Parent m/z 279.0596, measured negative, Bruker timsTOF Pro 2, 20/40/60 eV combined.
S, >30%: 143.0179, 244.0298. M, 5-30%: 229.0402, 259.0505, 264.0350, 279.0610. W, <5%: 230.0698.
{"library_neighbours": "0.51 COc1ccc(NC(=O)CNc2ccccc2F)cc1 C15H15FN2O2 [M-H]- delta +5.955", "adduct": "[M-H]-", "neutral_mass": "280.0659", "formula": "C13H10F2N2O3", "fragments": "264.0350 C12H6F2N2O3-; 244.0298 C12H5FN2O3-", "smiles": "COc1cc(F)c(NC(=O)c2ncccc2O)cc1F"}
